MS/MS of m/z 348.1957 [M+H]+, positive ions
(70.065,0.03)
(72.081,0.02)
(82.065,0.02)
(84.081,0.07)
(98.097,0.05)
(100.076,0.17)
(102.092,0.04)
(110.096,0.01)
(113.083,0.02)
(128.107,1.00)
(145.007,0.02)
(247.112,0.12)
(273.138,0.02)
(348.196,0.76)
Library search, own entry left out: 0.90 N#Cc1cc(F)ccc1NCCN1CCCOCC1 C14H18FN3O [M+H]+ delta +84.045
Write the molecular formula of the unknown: C15H29N3O4S
Fragment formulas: 247.112 C10H19N2O3S+, 128.107 C7H14NO+, 100.076 C5H10NO+
Candidate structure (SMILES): C1CS(=O)(=O)CC1NC(=O)CN(CC)CCN1CCOC(C)C1
Identity: N-(1,1-dioxo-1lambda6-thiolan-3-yl)-2-{ethyl[2-(2-methylmorpholin-4-yl)ethyl]amino}acetamide
Which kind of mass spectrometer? Bruker timsTOF Pro 2
Collision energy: 20/40/60 eV combined
CCS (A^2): 182.7
